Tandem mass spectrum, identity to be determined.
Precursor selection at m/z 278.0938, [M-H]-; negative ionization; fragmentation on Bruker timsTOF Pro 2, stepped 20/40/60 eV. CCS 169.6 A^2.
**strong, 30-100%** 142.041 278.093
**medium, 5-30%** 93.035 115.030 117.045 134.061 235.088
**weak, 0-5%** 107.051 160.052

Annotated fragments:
235.088 C15H11N2O-, 142.041 C8H4N3-, 134.061 C8H8NO-, 117.045 C7H5N2-, 115.030 C7H3N2-, 107.051 C7H7O-, 93.035 C6H5O-
What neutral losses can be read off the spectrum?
CHNO (isocyanic acid) to 235.088
Formula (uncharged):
C16H13N3O2
2D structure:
c1c(C(=O)NC2COc3ccccc32)ccc2[nH]cnc12
